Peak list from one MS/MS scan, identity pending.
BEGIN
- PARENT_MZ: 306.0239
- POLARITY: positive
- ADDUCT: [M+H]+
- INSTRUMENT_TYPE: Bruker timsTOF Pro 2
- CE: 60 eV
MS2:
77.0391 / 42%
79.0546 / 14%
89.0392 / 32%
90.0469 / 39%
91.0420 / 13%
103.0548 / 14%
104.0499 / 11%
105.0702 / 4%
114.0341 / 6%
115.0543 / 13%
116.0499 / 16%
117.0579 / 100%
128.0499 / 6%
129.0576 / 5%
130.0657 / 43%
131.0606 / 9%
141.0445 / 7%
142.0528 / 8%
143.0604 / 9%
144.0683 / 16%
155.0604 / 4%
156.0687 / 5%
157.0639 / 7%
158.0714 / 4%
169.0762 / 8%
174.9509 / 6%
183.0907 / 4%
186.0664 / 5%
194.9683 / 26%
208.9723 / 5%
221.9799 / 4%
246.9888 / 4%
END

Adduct [M+H]+ -> M = 306.0239 - 1.0073 = 305.0166 Da
Elemental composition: C13H12BrN3O, +0.8 ppm, RDBE 9.
Reading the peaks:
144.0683 C9H8N2+, loss of C4H5BrNO
130.0657 C9H8N+, loss of C4H5BrN2O
115.0543 C9H7+, loss of C4H6BrN3O
90.0469 C7H6+, loss of C6H7BrN3O
89.0392 C7H5+, loss of C6H8BrN3O
79.0546 C6H7+, loss of C7H6BrN3O
77.0391 C6H5+, loss of C7H8BrN3O; phenyl
Give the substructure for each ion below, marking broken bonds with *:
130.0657 *c1cccc(NCC=C)c1
79.0546 *c1cccc(*)c1
77.0391 *c1cccc(*)c1
The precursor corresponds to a C13H12BrN3O species with structure C=CCNc1cccc(Oc2ncc(Br)cn2)c1.
